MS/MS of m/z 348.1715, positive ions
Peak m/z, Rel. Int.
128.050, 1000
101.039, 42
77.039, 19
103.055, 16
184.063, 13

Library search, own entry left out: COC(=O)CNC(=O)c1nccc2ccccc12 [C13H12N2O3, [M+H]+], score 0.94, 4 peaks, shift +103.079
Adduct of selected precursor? [M+H]+
Formula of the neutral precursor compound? C21H21N3O2
Identify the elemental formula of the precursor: C21H22N3O2+
Major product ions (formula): 128.050 C9H6N+; 101.039 C8H5+
Structure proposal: c12ccccc1c(C(=O)NC(Cc1ccccc1)C(=O)N(C)C)ncc2
Proper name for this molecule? 2-[(isoquinolin-1-yl)formamido]-N,N-dimethyl-3-phenylpropanamide
Instrument: Bruker timsTOF Pro 2
Which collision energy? 60 eV
Collision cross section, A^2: 181.5
